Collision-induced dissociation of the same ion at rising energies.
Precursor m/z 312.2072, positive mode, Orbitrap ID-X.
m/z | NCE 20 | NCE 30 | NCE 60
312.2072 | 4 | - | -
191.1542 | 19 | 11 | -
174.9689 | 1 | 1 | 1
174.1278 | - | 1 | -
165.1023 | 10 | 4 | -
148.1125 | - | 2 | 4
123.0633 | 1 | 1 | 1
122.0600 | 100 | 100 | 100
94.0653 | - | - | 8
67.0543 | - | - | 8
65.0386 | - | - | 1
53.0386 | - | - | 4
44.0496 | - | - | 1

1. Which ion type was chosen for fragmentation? [M+H]+
2. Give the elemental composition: C19H25N3O
3. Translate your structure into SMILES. CCc1ccc(C2CN(C(=O)c3cc(C)[nH]c3C)CCN2)cc1
